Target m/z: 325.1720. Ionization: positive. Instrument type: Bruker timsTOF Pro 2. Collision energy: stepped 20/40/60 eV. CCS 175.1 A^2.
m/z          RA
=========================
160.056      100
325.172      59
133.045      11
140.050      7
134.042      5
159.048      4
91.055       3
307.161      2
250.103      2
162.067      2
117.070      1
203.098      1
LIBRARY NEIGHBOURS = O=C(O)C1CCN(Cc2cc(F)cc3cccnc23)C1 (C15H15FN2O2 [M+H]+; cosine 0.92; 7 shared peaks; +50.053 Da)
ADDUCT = [M+H]+
NEUTRAL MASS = 324.1638
FORMULA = C20H21FN2O
DIAGNOSTIC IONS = 91.055 = benzyl/tropylium
SMILES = CN(Cc1cc(F)cc2cccnc12)CC(O)Cc1ccccc1
